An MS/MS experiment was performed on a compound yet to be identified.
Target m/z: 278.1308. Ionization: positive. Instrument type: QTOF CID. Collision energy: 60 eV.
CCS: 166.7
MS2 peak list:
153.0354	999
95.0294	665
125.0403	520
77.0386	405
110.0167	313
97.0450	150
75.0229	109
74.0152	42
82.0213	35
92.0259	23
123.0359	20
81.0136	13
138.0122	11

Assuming [M+H]+, what neutral mass results? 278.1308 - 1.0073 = 277.1235 Da.
Formula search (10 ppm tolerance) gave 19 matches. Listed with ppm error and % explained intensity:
C7H16FN9S +0.7 ppm, 100%
C11H17F2N3O3 -1.0 ppm, 97%
C14H16FN3O2 +3.1 ppm, 100%
Fragment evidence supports C14H16FN3O2 and C7H16FN9S equally; accepted formula C14H16FN3O2 at +3.1 ppm with RDBE 8.
Fragment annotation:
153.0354 C8H6FO2+, loss of C6H11N3
125.0403 C7H6FO+, loss of C7H11N3O
97.0450 C6H6F+, loss of C8H11N3O2
95.0294 C6H4F+, loss of C8H13N3O2
82.0213 C5H3F+, loss of C9H14N3O2
77.0386 C6H5+, loss of C8H12FN3O2; phenyl
75.0229 C6H3+, loss of C8H14FN3O2
Putative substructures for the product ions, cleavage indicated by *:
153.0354 *C(=O)c1ccc(OC)c(F)c1
125.0403 *c1ccc(OC)c(F)c1
97.0450 *c1ccc(*)c(F)c1
95.0294 *c1ccc(*)c(F)c1
Taken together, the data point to COc1ccc(C(=O)NCCCn2ccnc2)cc1F (C14H16FN3O2).
